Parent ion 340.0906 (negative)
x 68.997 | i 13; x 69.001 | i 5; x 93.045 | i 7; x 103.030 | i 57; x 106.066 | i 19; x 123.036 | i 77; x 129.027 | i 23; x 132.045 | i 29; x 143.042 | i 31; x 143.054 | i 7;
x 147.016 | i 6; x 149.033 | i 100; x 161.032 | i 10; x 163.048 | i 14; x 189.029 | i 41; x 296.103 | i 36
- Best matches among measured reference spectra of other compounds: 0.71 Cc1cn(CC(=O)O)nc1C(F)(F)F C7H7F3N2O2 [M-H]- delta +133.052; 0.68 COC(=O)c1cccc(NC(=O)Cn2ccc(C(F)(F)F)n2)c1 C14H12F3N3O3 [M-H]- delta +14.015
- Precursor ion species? [M-H]-
- Candidate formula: C15H14F3N3O3
- Structure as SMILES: Cc1cn(CC(=O)Nc2cccc(CC(=O)O)c2)nc1C(F)(F)F
- MS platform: Bruker timsTOF Pro 2
- Which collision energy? 40 eV
- Collision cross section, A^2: 259.6
